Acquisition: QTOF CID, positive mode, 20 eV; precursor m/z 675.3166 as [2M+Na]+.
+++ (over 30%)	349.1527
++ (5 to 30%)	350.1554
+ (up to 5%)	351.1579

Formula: C19H22N2O3
Fragments: 349.1527 C19H22N2NaO3+
